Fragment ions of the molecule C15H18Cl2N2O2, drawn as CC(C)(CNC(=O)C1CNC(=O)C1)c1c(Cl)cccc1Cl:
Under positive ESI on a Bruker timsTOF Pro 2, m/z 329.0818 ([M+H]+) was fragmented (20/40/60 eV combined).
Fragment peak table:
major, 30-100%: m/z 154.087 [C8H12NO2+]	158.977	183.113 [C9H15N2O2+]
moderate, 5-30%: m/z 72.081 [C4H10N+]	84.044 [C4H6NO+]	84.081 [C5H10N+]	100.039 [C4H6NO2+]	112.040 [C5H6NO2+]	123.000	129.066 [C5H9N2O2+]	149.060 [C9H9O2+]	168.114	300.055 [C14H16Cl2NO2+]	329.083 [C15H19Cl2N2O2+]
minor, 0-5%: m/z 126.092 [C7H12NO+]	210.129
Collision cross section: 172.7
